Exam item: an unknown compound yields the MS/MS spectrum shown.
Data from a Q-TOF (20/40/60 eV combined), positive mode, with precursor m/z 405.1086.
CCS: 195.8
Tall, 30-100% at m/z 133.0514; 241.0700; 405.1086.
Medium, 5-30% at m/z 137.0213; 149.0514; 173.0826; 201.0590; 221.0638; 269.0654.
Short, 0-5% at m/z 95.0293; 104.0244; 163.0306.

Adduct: [M+H]+
Formula: C18H12F4N6O
Smiles: N#Cc1nccc(N2CCC(c3nc(-c4ccc(F)cc4)no3)(C(F)(F)F)C2)n1
